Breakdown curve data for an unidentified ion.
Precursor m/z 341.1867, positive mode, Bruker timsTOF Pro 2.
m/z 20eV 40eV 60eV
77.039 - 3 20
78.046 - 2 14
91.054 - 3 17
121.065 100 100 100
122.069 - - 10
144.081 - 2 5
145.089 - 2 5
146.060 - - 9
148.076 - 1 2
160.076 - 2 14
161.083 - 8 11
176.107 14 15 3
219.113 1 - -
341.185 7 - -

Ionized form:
[M+H]+
Major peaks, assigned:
176.107 C11H14NO+; 161.083 C10H11NO+; 160.076 C10H10NO+; 121.065 C8H9O+; 91.054 C7H7+; 78.046 C6H6+; 77.039 C6H5+
Formula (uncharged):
C20H24N2O3
Identify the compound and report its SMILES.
COc1ccc(CNC(=O)CNc2c(OC)ccc3c2CCC3)cc1
